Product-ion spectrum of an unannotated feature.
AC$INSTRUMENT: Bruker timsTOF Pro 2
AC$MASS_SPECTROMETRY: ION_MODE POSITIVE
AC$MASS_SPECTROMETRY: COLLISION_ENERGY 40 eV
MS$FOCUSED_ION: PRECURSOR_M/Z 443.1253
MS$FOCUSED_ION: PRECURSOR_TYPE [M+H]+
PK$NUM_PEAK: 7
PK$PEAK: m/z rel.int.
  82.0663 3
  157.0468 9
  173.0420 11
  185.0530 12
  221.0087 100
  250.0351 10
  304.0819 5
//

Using [M+H]+, the arithmetic 443.1253 - 1.0073 gives 442.1180 Da for M.
formula_candidates=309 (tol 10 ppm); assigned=C20H21F3N2O4S; error=+1.4 ppm; rdbe=10
Which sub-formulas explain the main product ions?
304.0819 C13H16F2NO3S+, loss of C7H6FNO
82.0663 C5H8N+, loss of C15H14F3NO4S
Confirmed: O=S(=O)(c1ccc(OCC(F)F)cc1)N1CCC(C(=O)Nc2ccc(F)cc2)CC1 (C20H21F3N2O4S).
